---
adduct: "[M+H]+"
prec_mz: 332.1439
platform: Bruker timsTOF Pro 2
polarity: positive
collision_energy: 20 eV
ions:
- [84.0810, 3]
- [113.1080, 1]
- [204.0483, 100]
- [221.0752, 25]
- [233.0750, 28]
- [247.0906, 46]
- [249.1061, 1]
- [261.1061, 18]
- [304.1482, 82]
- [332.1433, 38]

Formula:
C17H21N3O2S
Give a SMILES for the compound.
COc1ccc(-c2nc(CN3CCCNC(=O)C3C)cs2)cc1
